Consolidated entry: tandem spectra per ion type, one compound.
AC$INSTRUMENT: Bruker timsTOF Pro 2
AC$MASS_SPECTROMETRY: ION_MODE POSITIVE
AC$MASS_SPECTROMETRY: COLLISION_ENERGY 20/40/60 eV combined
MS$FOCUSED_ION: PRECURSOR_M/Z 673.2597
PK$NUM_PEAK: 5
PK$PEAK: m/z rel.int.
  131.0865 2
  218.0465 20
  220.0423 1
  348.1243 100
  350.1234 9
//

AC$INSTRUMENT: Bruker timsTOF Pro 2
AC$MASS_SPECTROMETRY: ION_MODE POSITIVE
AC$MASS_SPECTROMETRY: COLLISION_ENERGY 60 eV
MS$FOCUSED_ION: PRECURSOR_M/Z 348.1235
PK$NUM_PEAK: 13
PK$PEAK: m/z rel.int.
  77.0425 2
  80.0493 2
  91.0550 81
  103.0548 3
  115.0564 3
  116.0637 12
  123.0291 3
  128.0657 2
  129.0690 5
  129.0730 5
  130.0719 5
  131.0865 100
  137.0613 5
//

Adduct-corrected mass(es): 325.1352 from 673.2597 as [2M+Na]+, 325.1343 from 348.1235 as [M+Na]+.
Provide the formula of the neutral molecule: C16H23NO4S. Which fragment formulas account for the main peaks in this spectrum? from the [2M+Na]+ precursor, 348.1243 C16H23NNaO4S+; 218.0465 C6H13NNaO4S+. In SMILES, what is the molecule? S(=O)(=O)(CC(C)(C)C(=O)OC)NC1CCCc2ccccc21.
